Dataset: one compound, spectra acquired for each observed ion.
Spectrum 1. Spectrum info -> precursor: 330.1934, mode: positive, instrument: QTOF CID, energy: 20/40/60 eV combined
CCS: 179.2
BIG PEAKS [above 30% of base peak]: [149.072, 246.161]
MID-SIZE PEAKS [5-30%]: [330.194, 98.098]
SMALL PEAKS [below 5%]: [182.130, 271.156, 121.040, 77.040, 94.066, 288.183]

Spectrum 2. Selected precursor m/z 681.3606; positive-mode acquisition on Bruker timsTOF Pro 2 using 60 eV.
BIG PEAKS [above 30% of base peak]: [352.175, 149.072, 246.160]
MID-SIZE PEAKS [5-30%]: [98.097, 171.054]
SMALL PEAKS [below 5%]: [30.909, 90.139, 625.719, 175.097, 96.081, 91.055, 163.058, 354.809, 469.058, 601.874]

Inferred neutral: 329.1861 from 330.1934 as [M+H]+; 329.1857 from 681.3606 as [2M+Na]+
formula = C17H23N5O2
fragments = from the [2M+Na]+ precursor, 352.175 C17H23N5NaO2+; 246.160 C14H20N3O+; 171.054 C8H8N2NaO+; 149.072 C8H9N2O+; 98.097 C6H12N+
smiles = Cc1nc(C2CCCCCN2C(=O)c2[nH]nc3c2CCCC3)no1
